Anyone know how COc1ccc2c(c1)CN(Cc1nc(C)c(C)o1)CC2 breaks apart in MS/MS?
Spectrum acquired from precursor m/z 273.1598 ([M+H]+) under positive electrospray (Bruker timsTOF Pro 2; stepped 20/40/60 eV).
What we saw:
strong (>30%): 176.108
medium (5-30%): 91.055 110.061 135.081 147.081 161.084 164.108 273.161
